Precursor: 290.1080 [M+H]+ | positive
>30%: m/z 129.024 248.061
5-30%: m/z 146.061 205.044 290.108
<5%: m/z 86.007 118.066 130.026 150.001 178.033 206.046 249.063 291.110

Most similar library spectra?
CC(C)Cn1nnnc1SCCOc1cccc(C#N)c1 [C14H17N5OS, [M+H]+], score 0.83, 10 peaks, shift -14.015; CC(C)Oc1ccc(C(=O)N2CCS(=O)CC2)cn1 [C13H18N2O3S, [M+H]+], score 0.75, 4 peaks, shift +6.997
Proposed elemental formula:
C13H15N5OS
Annotated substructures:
nitrile, thioether, benzene ring
2D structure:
CC(C)n1nnnc1SCCOc1cccc(C#N)c1
Instrument:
Bruker timsTOF Pro 2
Which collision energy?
20 eV
Collision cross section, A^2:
170.8
